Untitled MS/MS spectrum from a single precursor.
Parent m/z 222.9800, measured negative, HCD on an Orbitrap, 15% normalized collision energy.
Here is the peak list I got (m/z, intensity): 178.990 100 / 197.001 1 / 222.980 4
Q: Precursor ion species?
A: [M-H]-
Q: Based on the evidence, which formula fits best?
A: C10H5ClO4
Q: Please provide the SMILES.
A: O=C(O)c1cc(=O)c2cc(Cl)ccc2o1
